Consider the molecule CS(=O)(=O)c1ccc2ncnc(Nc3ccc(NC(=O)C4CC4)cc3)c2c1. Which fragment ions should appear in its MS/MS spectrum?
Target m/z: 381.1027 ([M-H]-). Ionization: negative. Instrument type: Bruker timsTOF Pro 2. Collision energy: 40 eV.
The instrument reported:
pico m/z 233.083, int. 8; pico m/z 234.091, int. 100; pico m/z 244.087, int. 7; pico m/z 247.099, int. 46; pico m/z 248.082, int. 10; pico m/z 258.105, int. 46; pico m/z 259.112, int. 70; pico m/z 261.078, int. 24; pico m/z 261.087, int. 3; pico m/z 274.124, int. 18; pico m/z 285.112, int. 2; pico m/z 301.109, int. 83; pico m/z 302.117, int. 42; pico m/z 312.069, int. 21; pico m/z 381.103, int. 82
Collision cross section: 199.8
